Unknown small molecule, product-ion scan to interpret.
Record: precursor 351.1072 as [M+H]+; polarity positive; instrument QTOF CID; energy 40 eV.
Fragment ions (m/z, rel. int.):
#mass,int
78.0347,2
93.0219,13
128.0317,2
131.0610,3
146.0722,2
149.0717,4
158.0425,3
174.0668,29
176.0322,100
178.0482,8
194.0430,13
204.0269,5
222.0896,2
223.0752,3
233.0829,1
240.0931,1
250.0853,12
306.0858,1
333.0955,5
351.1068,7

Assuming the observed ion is [M+H]+, M is 351.1072 - 1.0073 = 350.0999 Da.
Formula: C16H13F3N4O2, +2.5 ppm, RDBE 11 (one of 106 candidates at 10 ppm).
What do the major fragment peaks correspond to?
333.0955 C16H12F3N4O+, loss of water (H2O)
204.0269 C8H5F3NO2+, loss of C8H9N3
178.0482 C7H7F3NO+, loss of C9H7N3O
176.0322 C7H5F3NO+, loss of C9H9N3O
Annotated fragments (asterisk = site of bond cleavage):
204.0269 *C(=O)c1cccc(OCC(F)(F)F)n1
178.0482 *c1cccc(OCC(F)(F)F)n1
176.0322 *c1cccc(OCC(F)(F)F)n1
Hence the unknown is Cc1cc2cn[nH]c2cc1NC(=O)c1cccc(OCC(F)(F)F)n1, corresponding to C16H13F3N4O2.
